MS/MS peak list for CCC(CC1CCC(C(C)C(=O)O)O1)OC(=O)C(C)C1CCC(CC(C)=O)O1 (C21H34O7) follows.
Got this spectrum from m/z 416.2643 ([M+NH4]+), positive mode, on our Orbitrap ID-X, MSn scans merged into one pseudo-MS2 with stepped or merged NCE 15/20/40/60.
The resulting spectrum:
mz_array = [43.0179, 81.0697, 123.0804, 127.0753, 165.0912, 183.1019, 199.1331, 201.1124]
intensity_array = [59, 35, 35, 99, 36, 52, 46, 100]
